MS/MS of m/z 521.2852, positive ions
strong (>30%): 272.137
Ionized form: [2M+Na]+. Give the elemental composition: C13H19N3O2. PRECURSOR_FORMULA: C26H38N6NaO4+. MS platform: Bruker timsTOF Pro 2. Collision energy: stepped 20/40/60 eV. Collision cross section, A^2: 233.4.
